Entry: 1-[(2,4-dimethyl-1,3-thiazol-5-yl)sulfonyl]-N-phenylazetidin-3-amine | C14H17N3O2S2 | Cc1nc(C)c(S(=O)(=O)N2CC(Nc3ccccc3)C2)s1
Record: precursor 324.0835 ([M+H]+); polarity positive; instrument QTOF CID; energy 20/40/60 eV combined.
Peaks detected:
S [over 30%]: 175.9838 [C5H6NO2S2+] 118.0656 [C8H8N+] 324.0843 [C14H18N3O2S2+] 132.0814 [C9H10N+]
M [5 to 30%]: 106.0656 [C7H8N+] 117.0575 [C8H7N+] 231.0261 [C8H11N2O2S2+] 114.0376 [C5H8NS+]
Collision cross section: 172.1
